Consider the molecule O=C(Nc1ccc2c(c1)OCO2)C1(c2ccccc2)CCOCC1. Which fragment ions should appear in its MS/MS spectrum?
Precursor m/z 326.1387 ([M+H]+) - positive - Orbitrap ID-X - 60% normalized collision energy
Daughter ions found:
>30%: 91.0544 [C7H7+],105.0701 [C8H9+],117.0702 [C9H9+],131.0859 [C10H11+]. 5-30%: 83.0492 [C5H7O+],103.0544 [C8H7+],128.0624 [C10H8+],143.0860 [C11H11+],161.0968 [C11H13O+]. <5%: 55.0543 [C4H7+],115.0544 [C9H7+],116.0624 [C9H8+],129.0702 [C10H9+],138.0556 [C7H8NO2+],141.0703 [C11H9+],168.0815 [C12H10N+],170.0972 [C12H12N+].
